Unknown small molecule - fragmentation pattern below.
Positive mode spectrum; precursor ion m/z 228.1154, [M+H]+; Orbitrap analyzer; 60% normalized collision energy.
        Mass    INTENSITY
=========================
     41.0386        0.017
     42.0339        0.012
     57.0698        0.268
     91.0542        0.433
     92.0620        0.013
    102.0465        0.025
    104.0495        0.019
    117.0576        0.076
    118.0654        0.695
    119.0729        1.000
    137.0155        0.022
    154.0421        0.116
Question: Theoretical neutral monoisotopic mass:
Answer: 227.1077
Question: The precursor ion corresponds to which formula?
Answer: C12H19ClNO+
Question: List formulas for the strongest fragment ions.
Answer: 154.0421 C8H9ClN+; 119.0729 C8H9N+; 118.0654 C8H8N+; 91.0542 C7H7+; 57.0698 C4H9+
Question: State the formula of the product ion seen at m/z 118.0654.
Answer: C8H8N+
Question: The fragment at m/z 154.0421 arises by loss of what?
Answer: C4H10O
Question: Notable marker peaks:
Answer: 91.0542 = benzyl/tropylium, 57.0698 = butyl cation
Question: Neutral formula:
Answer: C12H18ClNO
Question: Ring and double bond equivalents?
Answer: 4
Question: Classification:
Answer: Halobenzenes
Question: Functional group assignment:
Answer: alcohol, secondary amine, benzene ring, aryl chloride
Question: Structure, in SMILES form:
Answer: CC(C)(C)NCC(O)c1ccccc1Cl
